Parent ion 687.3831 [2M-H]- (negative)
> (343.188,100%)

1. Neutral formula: C17H24N6O2
2. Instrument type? Bruker timsTOF Pro 2
3. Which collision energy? 20 eV
4. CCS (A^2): 249.7
